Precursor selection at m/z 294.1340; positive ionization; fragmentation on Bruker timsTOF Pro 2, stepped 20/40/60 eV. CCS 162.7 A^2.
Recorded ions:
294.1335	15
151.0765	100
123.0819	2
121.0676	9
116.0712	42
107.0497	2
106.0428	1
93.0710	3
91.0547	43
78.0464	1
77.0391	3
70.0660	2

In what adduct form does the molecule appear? [M+H]+. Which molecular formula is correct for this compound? C15H19NO5. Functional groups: carboxylic acid; amide; methoxy; benzene ring; pyrrolidine. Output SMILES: COc1cccc(OC)c1CC(=O)N1CCCC1C(=O)O.
